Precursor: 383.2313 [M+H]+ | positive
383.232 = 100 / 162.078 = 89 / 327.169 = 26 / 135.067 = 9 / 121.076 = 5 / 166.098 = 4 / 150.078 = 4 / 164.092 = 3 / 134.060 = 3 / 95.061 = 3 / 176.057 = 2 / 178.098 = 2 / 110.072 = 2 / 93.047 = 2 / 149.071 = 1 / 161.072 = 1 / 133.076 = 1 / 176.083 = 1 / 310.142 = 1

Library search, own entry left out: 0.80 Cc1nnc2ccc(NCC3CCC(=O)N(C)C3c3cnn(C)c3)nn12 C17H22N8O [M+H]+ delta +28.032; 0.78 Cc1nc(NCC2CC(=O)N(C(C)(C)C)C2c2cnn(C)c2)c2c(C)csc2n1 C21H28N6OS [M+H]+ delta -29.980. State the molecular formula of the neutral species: C19H26N8O. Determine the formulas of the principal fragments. 327.169 C15H19N8O+, 166.098 C8H12N3O+, 162.078 C7H8N5+, 150.078 C6H8N5+, 135.067 C6H7N4+, 121.076 C7H9N2+. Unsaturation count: 11. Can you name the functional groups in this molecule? lactam, pyrazole. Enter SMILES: Cc1nnc2ccc(NCC3CC(=O)N(C(C)(C)C)C3c3cnn(C)c3)nn12. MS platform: Bruker timsTOF Pro 2. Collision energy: 20/40/60 eV combined. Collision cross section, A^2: 195.2.
